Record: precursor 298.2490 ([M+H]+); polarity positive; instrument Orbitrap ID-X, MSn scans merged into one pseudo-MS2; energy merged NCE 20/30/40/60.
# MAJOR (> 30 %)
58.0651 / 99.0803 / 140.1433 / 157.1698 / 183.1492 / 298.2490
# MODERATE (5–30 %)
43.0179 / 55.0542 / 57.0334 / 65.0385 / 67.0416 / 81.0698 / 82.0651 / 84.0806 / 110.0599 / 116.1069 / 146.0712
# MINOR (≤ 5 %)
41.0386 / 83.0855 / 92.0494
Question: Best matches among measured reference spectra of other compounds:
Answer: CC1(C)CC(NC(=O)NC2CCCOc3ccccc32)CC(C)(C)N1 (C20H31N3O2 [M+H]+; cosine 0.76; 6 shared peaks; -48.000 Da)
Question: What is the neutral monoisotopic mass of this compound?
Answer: 297.2416
Question: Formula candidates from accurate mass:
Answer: C16H31N3O2 (+0.3 ppm)
Question: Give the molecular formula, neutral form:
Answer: C16H31N3O2
Question: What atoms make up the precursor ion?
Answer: C16H32N3O2+
Question: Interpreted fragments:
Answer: 183.1492 C10H19N2O+, 157.1698 C9H21N2+, 140.1433 C9H18N+, 99.0803 C6H11O+, 58.0651 C3H8N+
Question: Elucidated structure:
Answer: CC1(C)CC(NC(=O)NC2(C)CCCOC2)CC(C)(C)N1
